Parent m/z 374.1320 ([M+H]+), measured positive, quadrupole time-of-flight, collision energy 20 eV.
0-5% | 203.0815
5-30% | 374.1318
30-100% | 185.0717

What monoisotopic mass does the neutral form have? 373.1238. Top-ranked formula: C19H17F2N3O3. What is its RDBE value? 12. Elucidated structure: COc1ccc(NC(=O)c2nc(-c3ccccc3)[nH]c2C)cc1OC(F)F.
